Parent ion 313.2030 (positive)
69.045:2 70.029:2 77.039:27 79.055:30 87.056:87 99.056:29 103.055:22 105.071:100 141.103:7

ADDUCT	[M+H]+
FORMULA	C18H24N4O
FRAGMENTS	141.103 C7H13N2O+; 105.071 C8H9+; 103.055 C8H7+; 79.055 C6H7+; 77.039 C6H5+
GROUPS	urea, benzene ring, imidazole
NAME	1-(cyclopropylmethyl)-3-[2-(1H-imidazol-1-yl)ethyl]-1-(1-phenylethyl)urea
SMILES	CC(c1ccccc1)N(CC1CC1)C(=O)NCCn1ccnc1
INSTRUMENT	Bruker timsTOF Pro 2
COLLISION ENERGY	60 eV
CCS	169.7
